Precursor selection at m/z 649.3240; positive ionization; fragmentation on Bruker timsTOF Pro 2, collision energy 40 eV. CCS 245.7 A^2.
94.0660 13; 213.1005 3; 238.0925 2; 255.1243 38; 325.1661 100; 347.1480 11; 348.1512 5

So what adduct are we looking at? [2M+H]+. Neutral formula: C18H20N4O2. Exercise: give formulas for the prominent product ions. 325.1661 C18H21N4O2+; 255.1243 C14H15N4O+; 213.1005 C13H13N2O+; 94.0660 C6H8N+. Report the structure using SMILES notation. CC(C)C(=O)Nc1cccc(-c2noc(C3(C#N)CCCC3)n2)c1.
